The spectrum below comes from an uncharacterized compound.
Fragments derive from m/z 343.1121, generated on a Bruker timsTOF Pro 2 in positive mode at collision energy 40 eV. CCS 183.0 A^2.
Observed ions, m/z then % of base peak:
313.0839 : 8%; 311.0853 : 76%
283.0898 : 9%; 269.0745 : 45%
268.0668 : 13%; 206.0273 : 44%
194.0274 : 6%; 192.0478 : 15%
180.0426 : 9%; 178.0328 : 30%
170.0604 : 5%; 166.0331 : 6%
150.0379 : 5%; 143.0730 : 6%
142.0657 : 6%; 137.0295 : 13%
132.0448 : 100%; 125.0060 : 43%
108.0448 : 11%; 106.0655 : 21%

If [M+H]+ is correct, the neutral compound is 343.1121 - 1.0073 = 342.1048 Da.
Formula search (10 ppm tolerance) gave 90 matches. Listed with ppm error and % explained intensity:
C15H19FN2O4S -0.4 ppm, 86%
C11H18N8OS2 +0.9 ppm, 95%
C13H13F3N6O2 -1.1 ppm, 86%
C18H18N2O3S +3.0 ppm, 96%
C10H14N8O6 +3.5 ppm, 96%
The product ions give C18H18N2O3S and C10H14N8O6 the same support; formula: C18H18N2O3S (+3.0 ppm, RDBE 11).
How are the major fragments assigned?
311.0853 C17H15N2O2S+, loss of methanol (CH4O)
269.0745 C15H13N2OS+, loss of C3H6O2
268.0668 C15H12N2OS+, loss of C3H7O2
206.0273 C10H8NO2S+, loss of C8H11NO
178.0328 C9H8NOS+, loss of C9H11NO2
132.0448 C8H6NO+, loss of C10H13NO2S
106.0655 C7H8N+, loss of C11H11NO3S
Fragment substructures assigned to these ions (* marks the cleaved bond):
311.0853 *Cc1ccccc1NC(=O)c1sc(-c2ccc(C)o2)nc1C
206.0273 *C(=O)c1sc(-c2ccc(C)o2)nc1C
178.0328 *c1sc(-c2ccc(C)o2)nc1C
132.0448 *Cc1ccccc1NC(*)=O
With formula C18H18N2O3S, the structure that explains the spectrum is c1cc(-c2nc(C)c(C(=O)Nc3ccccc3COC)s2)oc1C.
